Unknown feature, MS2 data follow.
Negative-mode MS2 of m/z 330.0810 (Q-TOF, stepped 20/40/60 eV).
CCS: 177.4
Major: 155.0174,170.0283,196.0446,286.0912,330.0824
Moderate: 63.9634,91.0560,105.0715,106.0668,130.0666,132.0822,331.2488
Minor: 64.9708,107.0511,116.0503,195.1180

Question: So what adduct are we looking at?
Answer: [M-H]-
Question: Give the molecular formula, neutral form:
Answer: C17H17NO4S
Question: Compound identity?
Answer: 5-[({bicyclo[4.2.0]octa-1,3,5-trien-7-yl}methyl)sulfamoyl]-2-methylbenzoic acid
Question: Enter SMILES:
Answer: c1(C)ccc(S(=O)(=O)NCC2Cc3ccccc32)cc1C(=O)O
